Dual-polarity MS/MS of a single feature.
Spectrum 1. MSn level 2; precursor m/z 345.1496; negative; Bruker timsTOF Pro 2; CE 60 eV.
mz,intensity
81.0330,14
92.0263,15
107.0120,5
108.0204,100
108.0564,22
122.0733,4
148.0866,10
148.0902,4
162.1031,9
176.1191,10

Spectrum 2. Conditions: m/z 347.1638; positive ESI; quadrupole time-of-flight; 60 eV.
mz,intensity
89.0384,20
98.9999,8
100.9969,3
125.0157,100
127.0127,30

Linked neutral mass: 346.1569 from 345.1496 as [M-H]-, 346.1565 from 347.1638 as [M+H]+
1. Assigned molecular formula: C18H23ClN4O
2. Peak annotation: from the [M+H]+ precursor, 125.0157 C7H6Cl+, 89.0384 C7H5+
3. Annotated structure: CCN(CCC1CC1)C(=O)Nc1cnn(Cc2ccc(Cl)cc2)c1
4. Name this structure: 1-{1-[(4-chlorophenyl)methyl]-1H-pyrazol-4-yl}-3-(2-cyclopropylethyl)-3-ethylurea
